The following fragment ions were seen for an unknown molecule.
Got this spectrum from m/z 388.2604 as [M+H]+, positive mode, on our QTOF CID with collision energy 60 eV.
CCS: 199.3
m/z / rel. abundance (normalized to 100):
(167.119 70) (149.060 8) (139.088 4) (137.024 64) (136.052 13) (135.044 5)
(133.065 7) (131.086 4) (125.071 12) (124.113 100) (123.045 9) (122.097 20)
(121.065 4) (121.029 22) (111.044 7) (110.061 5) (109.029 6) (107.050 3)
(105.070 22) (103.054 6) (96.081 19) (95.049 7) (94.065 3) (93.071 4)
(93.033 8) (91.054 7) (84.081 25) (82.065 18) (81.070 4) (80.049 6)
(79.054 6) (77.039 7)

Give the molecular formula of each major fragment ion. 167.119 C9H15N2O+, 124.113 C8H14N+, 122.097 C8H12N+, 121.029 C7H5O2+, 105.070 C8H9+, 96.081 C6H10N+, 84.081 C5H10N+, 82.065 C5H8N+
Are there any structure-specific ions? 84.081 = tetrahydropyridinium (piperidine type)
Which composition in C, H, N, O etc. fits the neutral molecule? C22H33N3O3
Deduced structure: CCOc1ccccc1OC1CCN(C(=O)NC2CCN(C3CC3)CC2)CC1
Compound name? N-(1-cyclopropylpiperidin-4-yl)-4-(2-ethoxyphenoxy)piperidine-1-carboxamide
